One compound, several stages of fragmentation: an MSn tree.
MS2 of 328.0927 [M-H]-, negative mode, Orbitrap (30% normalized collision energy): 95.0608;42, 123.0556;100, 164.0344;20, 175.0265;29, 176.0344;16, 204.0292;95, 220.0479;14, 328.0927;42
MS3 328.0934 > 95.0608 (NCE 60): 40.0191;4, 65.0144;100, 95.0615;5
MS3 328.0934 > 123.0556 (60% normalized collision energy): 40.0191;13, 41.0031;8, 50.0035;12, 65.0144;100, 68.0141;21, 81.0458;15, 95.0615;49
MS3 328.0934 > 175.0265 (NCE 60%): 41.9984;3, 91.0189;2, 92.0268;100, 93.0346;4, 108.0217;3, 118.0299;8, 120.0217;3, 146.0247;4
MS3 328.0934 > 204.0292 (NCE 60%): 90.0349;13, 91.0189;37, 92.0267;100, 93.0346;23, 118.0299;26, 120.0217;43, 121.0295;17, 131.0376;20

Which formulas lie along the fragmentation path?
C16H14N3O5- -(C11H7NO5)-> C5H7N2-
C16H14N3O5- -(C10H7NO4)-> C6H7N2O-
C16H14N3O5- -(C7H9N2O2)-> C9H5NO3-
C16H14N3O5- -(C6H8N2O)-> C10H6NO4-
FORMULA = C16H15N3O5
NAME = N-(2-{2-[1-(2-furyl)ethylidene]hydrazino}-2-oxoethyl)-1,3-benzodioxole-5-carboxamide
SMILES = CC(=NNC(=O)CNC(=O)c1ccc2c(c1)OCO2)c1ccco1
